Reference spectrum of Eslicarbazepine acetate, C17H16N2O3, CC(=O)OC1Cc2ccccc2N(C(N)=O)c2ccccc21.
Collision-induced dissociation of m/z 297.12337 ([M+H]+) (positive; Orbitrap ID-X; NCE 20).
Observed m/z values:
+++ (> 30 %) | 194.09654; 237.10229
++ (5–30 %) | 192.08104
+ (≤ 5 %) | 220.07600
